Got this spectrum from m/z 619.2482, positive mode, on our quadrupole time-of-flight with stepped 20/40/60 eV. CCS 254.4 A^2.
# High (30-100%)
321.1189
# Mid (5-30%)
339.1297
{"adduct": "[2M+Na]+", "formula": "C15H17F3N2O", "fragments": "321.1189 C15H17F3N2NaO+"}
